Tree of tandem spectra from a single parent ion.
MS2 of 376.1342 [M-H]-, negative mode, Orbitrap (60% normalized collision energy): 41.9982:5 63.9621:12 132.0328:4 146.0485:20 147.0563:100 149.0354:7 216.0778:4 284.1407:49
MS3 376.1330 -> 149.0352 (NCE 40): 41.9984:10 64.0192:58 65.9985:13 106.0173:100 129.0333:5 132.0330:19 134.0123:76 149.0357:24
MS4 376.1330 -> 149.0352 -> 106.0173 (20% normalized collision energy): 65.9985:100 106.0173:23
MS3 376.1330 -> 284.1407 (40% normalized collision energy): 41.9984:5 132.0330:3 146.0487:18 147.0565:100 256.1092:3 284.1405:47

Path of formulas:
C18H22N3O4S- -(C2H4O2S)-> C16H18N3O2-
{"formula": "C18H23N3O4S", "smiles": "Cn1c(=O)[nH]c2ccc(C(=O)N3CCS(=O)(=O)C4(CCCCC4)C3)cc21"}
